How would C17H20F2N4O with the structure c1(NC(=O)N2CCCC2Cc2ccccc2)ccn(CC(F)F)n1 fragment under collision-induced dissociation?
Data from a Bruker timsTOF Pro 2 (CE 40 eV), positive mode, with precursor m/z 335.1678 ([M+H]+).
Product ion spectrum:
mz, RA %
70.065, 2.3
91.054, 85.8
105.070, 3.0
115.054, 3.3
117.070, 29.5
128.062, 5.7
130.078, 4.1
143.086, 4.4
145.102, 37.9
148.068, 15.0
154.042, 16.5
160.113, 2.4
162.128, 37.2
170.097, 5.8
174.048, 100.0
188.108, 19.6
